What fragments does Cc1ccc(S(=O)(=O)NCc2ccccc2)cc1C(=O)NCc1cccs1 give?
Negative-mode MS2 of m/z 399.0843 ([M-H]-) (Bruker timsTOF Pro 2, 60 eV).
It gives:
strong (>30%): 82.996 [C4H3S-] 170.028 [C7H8NO2S-] 64.970 [HO2S-] 63.963 [O2S-]
medium (5-30%): 152.017 [C7H6NOS-]
weak (<5%): 77.040 [C6H5-] 77.038 78.989
